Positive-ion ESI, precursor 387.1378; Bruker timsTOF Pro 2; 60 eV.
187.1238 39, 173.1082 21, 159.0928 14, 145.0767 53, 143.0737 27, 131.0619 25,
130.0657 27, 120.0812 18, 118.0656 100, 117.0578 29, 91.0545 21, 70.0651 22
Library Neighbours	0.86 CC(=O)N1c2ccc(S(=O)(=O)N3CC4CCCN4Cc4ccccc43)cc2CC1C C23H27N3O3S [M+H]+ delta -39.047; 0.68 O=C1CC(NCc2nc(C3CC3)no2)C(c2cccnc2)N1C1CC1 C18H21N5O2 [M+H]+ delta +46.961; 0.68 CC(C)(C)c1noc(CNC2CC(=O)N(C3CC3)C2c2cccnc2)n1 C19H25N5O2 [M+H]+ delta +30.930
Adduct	[M+H]+
Candidate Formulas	C15H25F2O7P (-0.2 ppm), C20H22N2O4S (+1.3 ppm), C11H22N4O11 (+5.2 ppm), C10H24Cl2N10S (+5.7 ppm), C16H24ClN4O3P (+7.9 ppm); 140 CHNOPSFCl formulas within 10 ppm
Formula	C20H22N2O4S
Smiles	O=S(=O)(c1ccc2c(c1)OCCO2)N1CC2CCCN2Cc2ccccc21
Name	9-(2,3-dihydro-1,4-benzodioxine-6-sulfonyl)-3,9-diazatricyclo[8.4.0.0,3,7]tetradeca-1(14),10,12-triene
